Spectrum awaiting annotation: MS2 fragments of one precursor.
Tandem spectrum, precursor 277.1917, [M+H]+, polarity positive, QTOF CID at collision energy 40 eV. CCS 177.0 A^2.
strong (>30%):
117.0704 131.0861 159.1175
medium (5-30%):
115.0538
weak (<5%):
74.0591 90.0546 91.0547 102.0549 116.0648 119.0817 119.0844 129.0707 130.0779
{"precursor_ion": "C16H25N2O2+", "diagnostic_ions": "91.0547 = benzyl/tropylium", "formula": "C16H24N2O2", "groups": "amide, methoxy, primary amine, benzene ring", "smiles": "COC(CN)C(=O)NC(C)c1ccc2c(c1)CCCC2"}
